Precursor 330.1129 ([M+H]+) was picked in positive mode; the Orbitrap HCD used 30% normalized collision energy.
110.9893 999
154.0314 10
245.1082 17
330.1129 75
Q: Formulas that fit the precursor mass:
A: C14H15N7OS (-0.8 ppm), C8H18Cl2FN9 (+3.0 ppm), C16H16ClN5O (+3.9 ppm), C12H21ClFNO6 (+4.5 ppm); 31 CHNOPSFCl formulas within 5 ppm
Q: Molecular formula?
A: C14H15N7OS
Q: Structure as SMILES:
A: Cn1nnc2c(N3CCN(C(=O)c4cccs4)CC3)ncnc21
